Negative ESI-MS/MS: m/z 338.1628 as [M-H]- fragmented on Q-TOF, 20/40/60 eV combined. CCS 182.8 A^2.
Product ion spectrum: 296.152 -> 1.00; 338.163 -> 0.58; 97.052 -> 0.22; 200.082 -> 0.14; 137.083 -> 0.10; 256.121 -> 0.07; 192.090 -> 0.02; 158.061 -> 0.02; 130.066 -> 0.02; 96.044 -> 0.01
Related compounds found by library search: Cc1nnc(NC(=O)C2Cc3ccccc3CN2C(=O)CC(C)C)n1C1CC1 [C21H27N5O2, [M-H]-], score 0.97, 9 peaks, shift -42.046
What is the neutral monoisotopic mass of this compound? 339.1695
Formula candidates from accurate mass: C18H21N5O2 (+1.6 ppm), C13H21F4N5O (+5.5 ppm), C15H27F2NO3S (+6.2 ppm); 33 CHNOPSFCl formulas within 10 ppm
What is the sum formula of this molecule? C18H21N5O2
What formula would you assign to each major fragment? 296.152 C16H18N5O-; 256.121 C13H14N5O-; 137.083 C6H9N4-; 97.052 C3H5N4-
Output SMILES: c12ccccc1CC(C(=O)Nc1nnc(C)n1C1CC1)N(C(C)=O)C2
